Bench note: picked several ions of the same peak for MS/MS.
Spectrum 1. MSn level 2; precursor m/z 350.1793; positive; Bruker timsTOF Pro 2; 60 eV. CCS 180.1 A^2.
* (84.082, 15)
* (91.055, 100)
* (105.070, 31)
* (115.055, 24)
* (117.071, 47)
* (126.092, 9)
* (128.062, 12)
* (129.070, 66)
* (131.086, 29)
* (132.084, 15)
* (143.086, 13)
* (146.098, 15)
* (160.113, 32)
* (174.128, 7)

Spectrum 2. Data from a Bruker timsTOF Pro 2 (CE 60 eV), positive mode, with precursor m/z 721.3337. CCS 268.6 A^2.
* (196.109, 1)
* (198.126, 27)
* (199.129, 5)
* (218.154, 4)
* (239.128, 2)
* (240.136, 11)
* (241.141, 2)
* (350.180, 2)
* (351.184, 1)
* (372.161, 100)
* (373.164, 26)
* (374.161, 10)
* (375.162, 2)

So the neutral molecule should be 349.1720 from 350.1793 as [M+H]+; 349.1722 from 721.3337 as [2M+Na]+.
Formula	C19H27NO3S
Fragments	from the [2M+Na]+ precursor, 372.161 C19H27NNaO3S+, 240.136 C14H19NNaO+, 218.154 C14H20NO+, 198.126 C12H17NNa+
Smiles	C(C(=O)N1CCCC(c2ccccc2)CC1)S(=O)(=O)C1CCCC1
